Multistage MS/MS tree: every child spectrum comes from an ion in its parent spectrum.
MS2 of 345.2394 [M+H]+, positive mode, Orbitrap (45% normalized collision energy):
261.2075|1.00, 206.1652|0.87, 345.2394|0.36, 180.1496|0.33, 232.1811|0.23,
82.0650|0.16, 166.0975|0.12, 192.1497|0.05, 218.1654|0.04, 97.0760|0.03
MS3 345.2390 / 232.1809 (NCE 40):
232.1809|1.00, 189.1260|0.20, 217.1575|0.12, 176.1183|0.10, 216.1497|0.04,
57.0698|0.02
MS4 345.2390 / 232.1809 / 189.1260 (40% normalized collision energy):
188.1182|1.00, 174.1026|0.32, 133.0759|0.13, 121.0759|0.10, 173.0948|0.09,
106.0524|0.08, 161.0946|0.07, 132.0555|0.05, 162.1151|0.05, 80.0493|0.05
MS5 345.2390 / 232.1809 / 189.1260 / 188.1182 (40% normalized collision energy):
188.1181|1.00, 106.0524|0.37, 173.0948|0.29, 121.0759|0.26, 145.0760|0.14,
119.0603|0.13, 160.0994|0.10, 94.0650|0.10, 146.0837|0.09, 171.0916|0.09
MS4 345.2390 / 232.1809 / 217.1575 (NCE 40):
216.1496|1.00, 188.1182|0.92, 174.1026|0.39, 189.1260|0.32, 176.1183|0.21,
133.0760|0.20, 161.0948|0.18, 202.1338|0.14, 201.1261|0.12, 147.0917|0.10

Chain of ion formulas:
C18H29N6O+, minus C4H7N3O gives C14H22N3+, minus C3H7 gives C11H15N3+, minus H gives C11H14N3+
C18H29N6O+, minus C4H7N3O gives C14H22N3+, minus CH3 gives C13H19N3+
Formula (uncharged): C18H28N6O
Connectivity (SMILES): CCc1cc(N2CCN(Cc3nnc(C)o3)CC2)nc(C(C)(C)C)n1
